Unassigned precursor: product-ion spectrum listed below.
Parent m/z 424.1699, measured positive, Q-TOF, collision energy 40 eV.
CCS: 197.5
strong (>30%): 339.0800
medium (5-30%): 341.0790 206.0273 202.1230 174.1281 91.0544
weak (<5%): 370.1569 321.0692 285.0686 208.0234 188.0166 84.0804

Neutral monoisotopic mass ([M+H]+): 424.1699 - 1.0073 = 423.1626 Da
Mass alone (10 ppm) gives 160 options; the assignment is C23H25N3O3S, error +2.3 ppm, RDBE 13.
Fragment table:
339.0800 C18H15N2O3S+, loss of piperidine (C5H11N)
321.0692 C18H13N2O2S+, loss of C5H13NO
285.0686 C15H13N2O2S+, loss of C8H13NO
206.0273 C10H8NO2S+, loss of C13H18N2O
202.1230 C13H16NO+, loss of C10H10N2O2S
174.1281 C12H16N+, loss of C11H10N2O3S
91.0544 C7H7+, loss of C16H19N3O3S; benzyl/tropylium
84.0804 C5H10N+, loss of C18H16N2O3S; tetrahydropyridinium (piperidine type)
Here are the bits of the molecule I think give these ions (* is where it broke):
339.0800 *C(=O)c1ccc(CNC(=O)c2ccc3c(c2)NC(=O)CCS3)cc1
206.0273 *C(=O)c1ccc2c(c1)NC(=O)CCS2
202.1230 *Cc1ccc(C(=O)N2CCCCC2)cc1
91.0544 *Cc1ccc(*)cc1
Everything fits O=C1CCSc2ccc(C(=O)NCc3ccc(C(=O)N4CCCCC4)cc3)cc2N1, a C23H25N3O3S molecule.
